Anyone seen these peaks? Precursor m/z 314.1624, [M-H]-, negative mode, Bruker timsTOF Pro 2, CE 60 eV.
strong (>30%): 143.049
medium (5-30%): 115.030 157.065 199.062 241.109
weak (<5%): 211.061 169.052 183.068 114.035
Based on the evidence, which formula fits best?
C16H21N5O2
SMILES:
CCCN(CC(=O)N(C)C)C(=O)c1ccc(-c2ncn[nH]2)cc1
